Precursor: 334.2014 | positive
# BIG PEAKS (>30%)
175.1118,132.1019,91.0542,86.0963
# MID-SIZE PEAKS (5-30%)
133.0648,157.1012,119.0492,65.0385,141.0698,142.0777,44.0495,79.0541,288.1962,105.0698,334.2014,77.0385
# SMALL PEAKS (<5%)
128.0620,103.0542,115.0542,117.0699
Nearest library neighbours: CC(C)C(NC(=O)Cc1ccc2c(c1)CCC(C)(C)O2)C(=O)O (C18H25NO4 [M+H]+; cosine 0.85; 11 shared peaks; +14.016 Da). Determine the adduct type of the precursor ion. [M+H]+. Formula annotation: C19H27NO4. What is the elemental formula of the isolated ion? C19H28NO4+. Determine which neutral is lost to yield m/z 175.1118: C7H13NO3. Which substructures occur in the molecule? carboxylic acid; amide; benzene ring. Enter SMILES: CC(C)CC(NC(=O)Cc1ccc2c(c1)CCC(C)(C)O2)C(=O)O. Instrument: Orbitrap ID-X, MSn scans merged into one pseudo-MS2. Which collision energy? NCE 20/30/40/60 merged.
